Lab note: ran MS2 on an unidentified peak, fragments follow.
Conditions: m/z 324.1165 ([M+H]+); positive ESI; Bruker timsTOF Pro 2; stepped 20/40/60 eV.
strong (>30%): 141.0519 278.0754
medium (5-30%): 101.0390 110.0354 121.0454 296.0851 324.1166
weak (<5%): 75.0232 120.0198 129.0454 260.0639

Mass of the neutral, [M+H]+ basis: 324.1165 - 1.0073 = 323.1092 Da
Mass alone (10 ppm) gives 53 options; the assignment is C15H15F2N3O3, error +3.3 ppm, RDBE 9.
Product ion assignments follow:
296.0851 C13H12F2N3O3+, loss of ethylene (C2H4)
278.0754 C13H10F2N3O2+, loss of ethanol (C2H6O)
260.0639 C13H8F2N3O+, loss of C2H8O2
141.0519 C8H7F2+, loss of C7H9N3O3
120.0198 C5H2N3O+, loss of C10H14F2O2
110.0354 C4H4N3O+, loss of C11H12F2O2
101.0390 C8H5+, loss of C7H11F2N3O3
Suggested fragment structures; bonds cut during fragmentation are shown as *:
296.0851 *OC(=O)c1cc(NC(=O)C(C)c2c(F)cccc2F)[nH]n1
278.0754 *C(=O)c1cc(NC(=O)C(C)c2c(F)cccc2F)[nH]n1
141.0519 *C(C)c1c(F)cccc1F
In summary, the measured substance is CCOC(=O)c1cc(NC(=O)C(C)c2c(F)cccc2F)[nH]n1, of composition C15H15F2N3O3.
